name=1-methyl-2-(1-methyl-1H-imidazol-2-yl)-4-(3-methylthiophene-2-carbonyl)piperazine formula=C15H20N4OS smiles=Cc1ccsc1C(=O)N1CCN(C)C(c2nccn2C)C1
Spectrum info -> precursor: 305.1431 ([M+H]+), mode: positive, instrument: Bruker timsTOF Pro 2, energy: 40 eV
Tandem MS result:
- m/z 83.061 I 24
- m/z 97.076 I 14
- m/z 98.084 I 12
- m/z 125.006 I 100
- m/z 223.091 I 10
CCS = 166.9
